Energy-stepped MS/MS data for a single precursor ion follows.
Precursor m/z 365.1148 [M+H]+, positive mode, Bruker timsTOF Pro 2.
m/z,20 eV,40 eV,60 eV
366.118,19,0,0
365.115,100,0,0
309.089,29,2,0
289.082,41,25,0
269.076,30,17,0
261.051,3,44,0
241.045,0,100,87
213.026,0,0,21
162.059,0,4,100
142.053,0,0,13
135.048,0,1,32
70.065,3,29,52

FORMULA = C15H19F3N2O3S
SMILES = C(F)(F)(F)c1cc(S(C)(=O)=O)ccc1NC1CCN(C(=O)CC)C1
